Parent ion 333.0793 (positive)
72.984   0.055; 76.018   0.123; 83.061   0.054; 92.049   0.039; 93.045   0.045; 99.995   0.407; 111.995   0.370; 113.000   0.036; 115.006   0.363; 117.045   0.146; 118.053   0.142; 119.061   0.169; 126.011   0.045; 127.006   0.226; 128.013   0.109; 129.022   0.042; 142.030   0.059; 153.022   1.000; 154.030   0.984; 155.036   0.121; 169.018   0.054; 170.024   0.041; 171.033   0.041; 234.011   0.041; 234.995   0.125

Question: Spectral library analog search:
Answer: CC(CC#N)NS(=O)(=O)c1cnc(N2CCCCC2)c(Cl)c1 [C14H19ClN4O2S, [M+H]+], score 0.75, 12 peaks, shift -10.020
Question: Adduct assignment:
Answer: [M+H]+
Question: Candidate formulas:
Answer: C7H12ClF3N8O2 (-1.1 ppm), C12H17ClN4O3S (+3.1 ppm), C13H9F5N4O (+7.1 ppm), C9H14F6O6 (+7.7 ppm), C13H12N6O3S (+8.6 ppm); 92 CHNOPSFCl formulas within 10 ppm
Question: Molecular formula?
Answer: C12H17ClN4O3S
Question: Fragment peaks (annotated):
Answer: 153.022 C7H6ClN2+, 127.006 C5H4ClN2+, 119.061 C7H7N2+, 118.053 C7H6N2+, 117.045 C7H5N2+, 111.995 C5H3ClN+, 83.061 C4H7N2+, 76.018 C5H2N+
Question: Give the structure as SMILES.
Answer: CC(CC#N)NS(=O)(=O)c1cnc(NCCCO)c(Cl)c1
Question: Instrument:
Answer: Bruker timsTOF Pro 2
Question: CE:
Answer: 60 eV
Question: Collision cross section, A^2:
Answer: 176.1
